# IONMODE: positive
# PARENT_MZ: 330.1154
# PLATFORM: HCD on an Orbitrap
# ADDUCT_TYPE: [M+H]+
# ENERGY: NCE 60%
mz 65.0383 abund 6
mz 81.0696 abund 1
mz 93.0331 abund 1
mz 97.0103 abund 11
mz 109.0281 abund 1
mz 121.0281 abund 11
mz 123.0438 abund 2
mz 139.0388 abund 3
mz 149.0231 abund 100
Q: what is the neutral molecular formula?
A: C18H19NO3S
Q: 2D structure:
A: O=C(NCC1(c2ccsc2)CCCC1)c1ccc2c(c1)OCO2
